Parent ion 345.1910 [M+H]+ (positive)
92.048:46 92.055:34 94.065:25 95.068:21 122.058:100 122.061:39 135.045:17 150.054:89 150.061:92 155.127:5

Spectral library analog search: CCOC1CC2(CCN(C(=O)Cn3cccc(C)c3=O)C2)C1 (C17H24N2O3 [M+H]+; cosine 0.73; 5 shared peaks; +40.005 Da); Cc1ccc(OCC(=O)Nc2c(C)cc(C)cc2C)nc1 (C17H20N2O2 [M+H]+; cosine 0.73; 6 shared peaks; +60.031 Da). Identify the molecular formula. C18H24N4O3. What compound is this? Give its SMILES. Cc1nc(C2(NC(=O)Cn3cccc(C)c3=O)CCCCCC2)no1. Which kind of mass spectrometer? Bruker timsTOF Pro 2. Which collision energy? 40 eV. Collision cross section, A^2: 256.6.
